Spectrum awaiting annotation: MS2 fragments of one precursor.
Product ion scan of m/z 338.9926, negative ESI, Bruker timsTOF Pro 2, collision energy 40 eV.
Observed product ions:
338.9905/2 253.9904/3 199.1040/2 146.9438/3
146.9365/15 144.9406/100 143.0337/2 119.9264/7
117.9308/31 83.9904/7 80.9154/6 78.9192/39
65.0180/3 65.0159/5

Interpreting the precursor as [M-H]- gives M = 338.9926 + 1.0073, i.e. 339.9999 Da.
Elemental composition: C12H13BrN4OS, +1.6 ppm, RDBE 8.
Assigned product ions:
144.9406 C3H2BrN2-, loss of C9H10N2OS
83.9904 C3H2NS-, loss of C9H10BrN3O
78.9192 Br-, loss of C12H12N4OS; bromide
65.0159 C3HN2-, loss of C9H11BrN2OS
Answer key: 4-bromo-N-[1-(1,3-thiazol-2-yl)cyclopentyl]-1H-pyrazole-5-carboxamide (C12H13BrN4OS); SMILES O=C(NC1(c2nccs2)CCCC1)c1[nH]ncc1Br
